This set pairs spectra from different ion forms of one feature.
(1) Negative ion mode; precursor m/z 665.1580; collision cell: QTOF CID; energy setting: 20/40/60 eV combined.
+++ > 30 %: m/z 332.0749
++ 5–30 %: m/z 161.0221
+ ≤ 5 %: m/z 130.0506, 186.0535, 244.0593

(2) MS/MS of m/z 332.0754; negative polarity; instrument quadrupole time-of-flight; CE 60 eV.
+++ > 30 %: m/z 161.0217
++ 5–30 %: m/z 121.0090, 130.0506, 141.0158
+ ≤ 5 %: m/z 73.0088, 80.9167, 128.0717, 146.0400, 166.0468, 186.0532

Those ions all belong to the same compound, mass 333.0826 from 665.1580 as [2M-H]-; 333.0827 from 332.0754 as [M-H]-.
{"formula": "C14H14F3NO5", "fragments": "from the [M-H]- precursor, 166.0468 C9H6F2N-; 161.0217 C7H4F3O-; 141.0158 C7H3F2O-; 130.0506 C5H8NO3-; 121.0090 C7H2FO-", "smiles": "O=C(O)C1CN(C(=O)COc2ccc(C(F)(F)F)cc2)CCO1"}
